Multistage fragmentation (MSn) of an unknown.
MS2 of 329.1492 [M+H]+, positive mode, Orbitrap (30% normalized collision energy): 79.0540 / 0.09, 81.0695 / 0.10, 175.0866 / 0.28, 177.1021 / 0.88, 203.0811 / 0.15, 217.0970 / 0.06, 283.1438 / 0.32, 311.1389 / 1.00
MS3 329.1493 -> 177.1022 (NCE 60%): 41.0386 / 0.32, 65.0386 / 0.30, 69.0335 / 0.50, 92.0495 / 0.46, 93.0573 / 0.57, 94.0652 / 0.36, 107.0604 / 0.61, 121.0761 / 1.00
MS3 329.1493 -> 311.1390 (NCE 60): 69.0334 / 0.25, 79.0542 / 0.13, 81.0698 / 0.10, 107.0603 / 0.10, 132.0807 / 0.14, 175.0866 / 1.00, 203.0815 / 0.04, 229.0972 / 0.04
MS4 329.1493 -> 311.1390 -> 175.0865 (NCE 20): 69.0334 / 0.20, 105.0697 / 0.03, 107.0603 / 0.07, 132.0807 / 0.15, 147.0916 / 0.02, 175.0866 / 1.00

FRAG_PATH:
C18H21N2O4+ -(C8H8O3)-> C10H13N2O+
C18H21N2O4+ -(H2O)-> C18H19N2O3+ -(C8H8O2)-> C10H11N2O+
- Proposed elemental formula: C18H20N2O4
- Proposed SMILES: O=C(O)C1CC=CCC1C(=O)Nc1ccc(N2CCCC2=O)cc1
